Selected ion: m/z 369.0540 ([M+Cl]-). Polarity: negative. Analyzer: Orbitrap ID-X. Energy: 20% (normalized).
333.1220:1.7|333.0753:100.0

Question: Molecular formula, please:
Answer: C16H10F4N4
Question: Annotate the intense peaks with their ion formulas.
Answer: 333.0753 C16H9F4N4-
Question: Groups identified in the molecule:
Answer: aniline nitrogen, benzene ring, pyrimidine, aryl fluoride
Question: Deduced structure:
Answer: Fc1cc(F)cc(Nc2ccnc(Nc3cc(F)cc(F)c3)n2)c1
